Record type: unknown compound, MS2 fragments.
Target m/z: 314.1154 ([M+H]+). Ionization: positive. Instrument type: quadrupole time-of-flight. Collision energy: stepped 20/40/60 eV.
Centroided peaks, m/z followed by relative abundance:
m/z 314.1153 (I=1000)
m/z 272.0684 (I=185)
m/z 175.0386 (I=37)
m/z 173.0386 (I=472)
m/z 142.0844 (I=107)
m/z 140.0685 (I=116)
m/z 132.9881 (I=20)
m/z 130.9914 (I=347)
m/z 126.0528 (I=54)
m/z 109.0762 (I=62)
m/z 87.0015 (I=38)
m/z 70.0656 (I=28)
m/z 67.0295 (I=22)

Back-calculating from [M+H]+, 314.1154 - 1.0073 yields a neutral mass of 313.1081 Da.
Elemental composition C11H18F3N3O2S (+3.0 ppm, RDBE 3), picked from 42 formulas within 10 ppm.
The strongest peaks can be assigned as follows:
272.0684 C8H13F3N3O2S+, loss of propene (C3H6)
173.0386 C6H9N2O2S+, loss of C5H10F3N
142.0844 C5H11F3N+, loss of C6H8N2O2S
140.0685 C5H9F3N+, loss of C6H10N2O2S
130.9914 C3H3N2O2S+, loss of C8H16F3N
126.0528 C4H7F3N+, loss of C7H12N2O2S
109.0762 C6H9N2+, loss of C5H10F3NO2S
87.0015 C2H3N2S+, loss of C9H16F3NO2
Structure: CCN(CCC(F)(F)F)S(=O)(=O)c1cn(C(C)C)cn1 (C11H18F3N3O2S).
